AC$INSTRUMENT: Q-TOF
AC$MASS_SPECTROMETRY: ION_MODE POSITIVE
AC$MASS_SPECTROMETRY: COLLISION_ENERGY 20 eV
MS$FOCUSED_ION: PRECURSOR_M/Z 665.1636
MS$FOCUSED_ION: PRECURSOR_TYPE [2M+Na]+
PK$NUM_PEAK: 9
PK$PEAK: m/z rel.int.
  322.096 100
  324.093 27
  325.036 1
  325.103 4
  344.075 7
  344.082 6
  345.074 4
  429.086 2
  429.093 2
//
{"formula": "C15H16ClN3O3"}
